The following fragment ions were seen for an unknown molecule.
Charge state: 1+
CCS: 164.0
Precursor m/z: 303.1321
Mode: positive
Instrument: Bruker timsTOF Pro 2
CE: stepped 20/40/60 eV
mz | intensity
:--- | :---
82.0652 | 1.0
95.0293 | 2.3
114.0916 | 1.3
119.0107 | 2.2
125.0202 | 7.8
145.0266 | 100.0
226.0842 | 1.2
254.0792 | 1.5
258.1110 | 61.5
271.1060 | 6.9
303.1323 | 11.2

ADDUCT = [M+H]+
FORMULA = C14H17F3N2O2
SMILES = COCC1(C(N)=O)CCCN1Cc1cc(F)c(F)c(F)c1
